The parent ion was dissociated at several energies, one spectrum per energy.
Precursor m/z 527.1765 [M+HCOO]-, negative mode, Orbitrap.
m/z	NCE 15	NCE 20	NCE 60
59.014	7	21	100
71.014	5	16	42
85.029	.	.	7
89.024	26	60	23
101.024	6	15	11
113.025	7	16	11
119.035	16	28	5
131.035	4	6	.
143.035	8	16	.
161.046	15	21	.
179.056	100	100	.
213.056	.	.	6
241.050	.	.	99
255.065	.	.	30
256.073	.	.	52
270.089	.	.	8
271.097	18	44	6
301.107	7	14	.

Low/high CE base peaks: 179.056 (C6H11O6-) / 59.014 (C2H3O2-).
formula	C23H30O11
smiles	COc1cc(C(CO)C(OC2OC(CO)C(O)C(O)C2O)c2ccc(O)c(OC)c2)ccc1O
